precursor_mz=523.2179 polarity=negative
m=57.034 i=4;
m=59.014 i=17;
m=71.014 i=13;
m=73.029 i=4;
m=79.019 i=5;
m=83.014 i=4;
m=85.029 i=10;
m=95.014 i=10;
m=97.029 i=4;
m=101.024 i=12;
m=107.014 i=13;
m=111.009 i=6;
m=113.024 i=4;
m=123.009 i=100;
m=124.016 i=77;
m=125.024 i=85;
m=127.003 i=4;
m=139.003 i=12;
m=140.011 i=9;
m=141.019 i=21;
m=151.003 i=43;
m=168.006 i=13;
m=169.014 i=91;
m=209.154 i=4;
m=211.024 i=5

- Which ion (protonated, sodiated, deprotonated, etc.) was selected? [M-H]-
- What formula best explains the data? C26H36O11
- Class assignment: Fatty Acyls / Fatty acyl glycosides
- Identify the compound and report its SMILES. CC1(C)CC(=O)C=C(C)C1CCC(C)OC1OC(COC(=O)c2cc(O)c(O)c(O)c2)C(O)C(O)C1O
- Instrument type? Orbitrap ID-X
- Energy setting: 60% (normalized)
